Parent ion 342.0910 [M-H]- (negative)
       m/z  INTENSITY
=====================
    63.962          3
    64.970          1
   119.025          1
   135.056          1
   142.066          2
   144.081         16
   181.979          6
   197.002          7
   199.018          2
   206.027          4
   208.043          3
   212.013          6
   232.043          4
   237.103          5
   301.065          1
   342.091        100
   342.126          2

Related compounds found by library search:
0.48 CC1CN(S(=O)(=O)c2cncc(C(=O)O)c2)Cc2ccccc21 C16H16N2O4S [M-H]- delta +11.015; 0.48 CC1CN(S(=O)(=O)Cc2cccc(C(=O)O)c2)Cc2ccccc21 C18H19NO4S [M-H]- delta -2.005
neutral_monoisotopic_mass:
343.0991
Based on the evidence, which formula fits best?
C17H17N3O3S
Which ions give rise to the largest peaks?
212.013 C7H6N3O3S-; 197.002 C7H5N2O3S-; 181.979 C6H2N2O3S-; 144.081 C10H10N-
Compound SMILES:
Cc1ccc2c(c1)CCC2NS(=O)(=O)c1cnc2onc(C)c2c1
Instrument:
Orbitrap ID-X
CE:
NCE 20
